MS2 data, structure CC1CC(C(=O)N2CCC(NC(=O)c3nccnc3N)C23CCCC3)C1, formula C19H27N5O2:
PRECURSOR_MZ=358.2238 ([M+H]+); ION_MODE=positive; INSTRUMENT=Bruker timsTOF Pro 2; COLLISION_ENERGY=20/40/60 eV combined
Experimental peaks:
220.1700:100 124.1126:100 79.0545:65 245.1400:61 107.0859:35 114.0916:30 97.0651:21 358.2245:17
CCS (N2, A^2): 189.5
